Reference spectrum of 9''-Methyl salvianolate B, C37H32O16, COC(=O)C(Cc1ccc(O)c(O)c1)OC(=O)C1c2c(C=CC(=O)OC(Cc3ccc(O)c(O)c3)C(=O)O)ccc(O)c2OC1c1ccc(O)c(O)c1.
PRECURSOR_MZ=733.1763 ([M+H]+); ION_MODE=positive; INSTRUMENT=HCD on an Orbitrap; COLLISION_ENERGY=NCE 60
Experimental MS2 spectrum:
major:
111.044 [C6H7O2+], 135.044 [C8H7O2+], 139.039 [C7H7O3+], 221.060 [C15H9O2+], 249.055 [C16H9O3+], 277.050 [C17H9O4+], 295.061 [C17H11O5+]
moderate:
107.049 [C7H7O+]
